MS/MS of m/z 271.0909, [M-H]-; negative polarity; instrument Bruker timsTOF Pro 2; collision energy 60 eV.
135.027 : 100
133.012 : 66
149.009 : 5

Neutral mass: 272.0983. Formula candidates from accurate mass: C15H16N2OS (-0.6 ppm), C12H17FN2O2S (-4.8 ppm), C9H21ClN2O3S (+7.5 ppm), C8H21N2O4PS (+8.1 ppm); 29 CHNOPSFCl formulas within 10 ppm. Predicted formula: C15H16N2OS. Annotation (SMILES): O=C(NCCn1cccc1)C1CSc2ccccc21.
